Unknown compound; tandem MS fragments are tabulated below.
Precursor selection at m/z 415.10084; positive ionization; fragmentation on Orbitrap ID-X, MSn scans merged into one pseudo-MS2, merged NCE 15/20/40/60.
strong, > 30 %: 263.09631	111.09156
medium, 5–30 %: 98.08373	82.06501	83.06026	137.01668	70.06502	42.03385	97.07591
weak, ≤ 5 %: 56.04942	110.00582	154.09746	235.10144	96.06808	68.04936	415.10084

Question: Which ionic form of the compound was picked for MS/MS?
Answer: [M+H]+
Question: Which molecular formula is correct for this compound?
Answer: C18H18N6O2S2
Question: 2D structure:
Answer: c1cc(-c2noc(CN3CCN(Cc4nc(-c5ccsc5)no4)CC3)n2)cs1
